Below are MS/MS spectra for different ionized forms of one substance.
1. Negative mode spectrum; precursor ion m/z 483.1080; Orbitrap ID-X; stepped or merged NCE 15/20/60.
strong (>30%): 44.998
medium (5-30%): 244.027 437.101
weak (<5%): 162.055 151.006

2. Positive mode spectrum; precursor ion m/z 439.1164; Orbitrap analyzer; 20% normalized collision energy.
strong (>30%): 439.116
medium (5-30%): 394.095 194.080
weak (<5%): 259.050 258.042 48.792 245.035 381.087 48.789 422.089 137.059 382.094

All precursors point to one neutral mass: 438.1098 from 483.1080 as [M+HCOO]-; 438.1091 from 439.1164 as [M+H]+.
{"formula": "C22H19ClN4O4", "fragments": "from the [M+H]+ precursor, 394.095 C21H17ClN3O3+; 194.080 C10H12NO3+", "smiles": "COc1cc(CNc2ccc(Cl)c(-c3nc4ncccc4o3)c2)ccc1OCC(N)=O"}
